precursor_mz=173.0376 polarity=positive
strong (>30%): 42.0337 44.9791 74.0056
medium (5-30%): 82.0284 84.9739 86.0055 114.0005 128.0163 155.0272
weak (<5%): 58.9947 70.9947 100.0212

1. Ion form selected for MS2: [M+H]+
2. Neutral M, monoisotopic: 172.0306
3. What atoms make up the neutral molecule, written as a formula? C6H8N2O2S
4. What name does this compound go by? 3-methyl-5-(methylamino)-1,2-thiazole-4-carboxylic acid
5. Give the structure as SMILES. CNc1snc(C)c1C(=O)O
6. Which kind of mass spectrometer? Orbitrap ID-X
7. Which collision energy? 60% (normalized)
